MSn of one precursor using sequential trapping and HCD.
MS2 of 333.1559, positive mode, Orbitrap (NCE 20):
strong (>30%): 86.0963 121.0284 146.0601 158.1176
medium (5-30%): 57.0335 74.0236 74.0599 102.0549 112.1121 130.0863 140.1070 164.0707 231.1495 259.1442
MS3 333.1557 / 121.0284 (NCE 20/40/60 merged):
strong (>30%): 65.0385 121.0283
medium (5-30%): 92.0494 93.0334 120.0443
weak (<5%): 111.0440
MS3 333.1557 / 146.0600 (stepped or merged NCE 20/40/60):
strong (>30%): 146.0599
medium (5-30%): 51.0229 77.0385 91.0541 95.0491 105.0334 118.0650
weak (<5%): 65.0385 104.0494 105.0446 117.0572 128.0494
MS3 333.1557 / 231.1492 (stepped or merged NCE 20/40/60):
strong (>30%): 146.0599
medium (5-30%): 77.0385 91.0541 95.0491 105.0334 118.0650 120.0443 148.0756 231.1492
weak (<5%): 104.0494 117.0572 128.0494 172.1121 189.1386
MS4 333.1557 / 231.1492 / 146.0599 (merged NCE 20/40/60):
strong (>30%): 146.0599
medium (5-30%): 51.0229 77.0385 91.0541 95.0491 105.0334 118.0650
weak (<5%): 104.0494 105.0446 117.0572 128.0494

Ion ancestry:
C16H21N4O4+, minus C9H16N4O2 gives C7H5O2+
{"adduct": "[M+H]+", "formula": "C16H20N4O4", "smiles": "CC(C)CC(NC(=O)C(C)n1nnc2ccccc2c1=O)C(=O)O"}
